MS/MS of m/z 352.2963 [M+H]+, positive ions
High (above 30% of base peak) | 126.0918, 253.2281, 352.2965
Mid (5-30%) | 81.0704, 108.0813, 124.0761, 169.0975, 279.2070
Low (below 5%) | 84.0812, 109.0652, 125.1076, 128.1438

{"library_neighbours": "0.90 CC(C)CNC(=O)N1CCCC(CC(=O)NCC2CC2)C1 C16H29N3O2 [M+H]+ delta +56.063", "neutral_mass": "351.2886", "formula": "C20H37N3O2", "smiles": "CC(C)CNC(=O)N1CCCC(CC(=O)NC2CCCCCCC2)C1", "instrument": "Bruker timsTOF Pro 2", "collision_energy": "stepped 20/40/60 eV", "ccs": "199.6"}
